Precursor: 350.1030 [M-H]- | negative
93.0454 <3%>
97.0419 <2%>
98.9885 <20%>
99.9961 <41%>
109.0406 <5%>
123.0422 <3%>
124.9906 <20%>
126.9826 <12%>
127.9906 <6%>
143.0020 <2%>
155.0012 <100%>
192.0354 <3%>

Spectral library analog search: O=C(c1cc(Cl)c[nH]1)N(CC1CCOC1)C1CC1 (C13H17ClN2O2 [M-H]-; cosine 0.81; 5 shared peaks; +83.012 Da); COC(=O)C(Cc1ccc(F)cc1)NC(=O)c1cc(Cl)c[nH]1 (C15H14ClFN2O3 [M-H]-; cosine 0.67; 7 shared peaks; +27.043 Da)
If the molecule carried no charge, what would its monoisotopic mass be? 351.1098
Formula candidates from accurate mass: C15H18ClN5O3 (+1.3 ppm), C13H20ClF2N5S (+1.9 ppm), C10H18FN7O4S (-6.3 ppm), C16H13N7O3 (+6.5 ppm), C10H15F6N5O2 (-7.7 ppm); 87 CHNOPSFCl formulas within 10 ppm
Formula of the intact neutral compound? C15H18ClN5O3
Assign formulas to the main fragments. 155.0012 C6H4ClN2O-; 99.9961 C4H3ClN-; 98.9885 C4H2ClN-
Which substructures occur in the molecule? amide, tertiary amine, morpholine, aryl chloride
Inferred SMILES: Cc1noc(C2COCCN2C2CN(C(=O)c3cc(Cl)c[nH]3)C2)n1
Which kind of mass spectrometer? Bruker timsTOF Pro 2
Energy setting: 60 eV
CCS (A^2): 189.1
